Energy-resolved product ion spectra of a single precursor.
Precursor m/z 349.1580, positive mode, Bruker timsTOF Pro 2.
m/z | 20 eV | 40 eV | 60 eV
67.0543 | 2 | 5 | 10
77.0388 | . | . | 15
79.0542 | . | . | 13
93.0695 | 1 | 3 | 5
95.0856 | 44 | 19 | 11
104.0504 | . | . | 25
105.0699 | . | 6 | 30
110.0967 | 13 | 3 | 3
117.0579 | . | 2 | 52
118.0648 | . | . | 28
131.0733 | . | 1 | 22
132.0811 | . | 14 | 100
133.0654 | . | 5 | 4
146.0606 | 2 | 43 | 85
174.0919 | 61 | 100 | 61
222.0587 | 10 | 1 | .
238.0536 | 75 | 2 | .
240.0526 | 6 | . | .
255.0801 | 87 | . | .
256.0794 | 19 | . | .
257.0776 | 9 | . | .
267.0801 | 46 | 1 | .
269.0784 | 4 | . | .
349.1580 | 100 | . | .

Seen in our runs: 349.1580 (C18H25N2O3S+) tops the low-energy scan, 132.0811 (C9H10N+) tops the high-energy scan.
1. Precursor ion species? [M+H]+
2. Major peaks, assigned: 267.0801 C12H15N2O3S+; 256.0794 C15H14NOS+; 255.0801 C11H15N2O3S+; 238.0536 C11H12NO3S+; 222.0587 C11H12NO2S+; 174.0919 C11H12NO+; 146.0606 C9H8NO+; 132.0811 C9H10N+
3. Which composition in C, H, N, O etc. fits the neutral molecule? C18H24N2O3S
4. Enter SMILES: CC(=O)N1CCCc2ccc(S(=O)(=O)NCC3CC=CCC3)cc21
5. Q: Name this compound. 1-acetyl-N-[(cyclohex-3-en-1-yl)methyl]-1,2,3,4-tetrahydroquinoline-7-sulfonamide
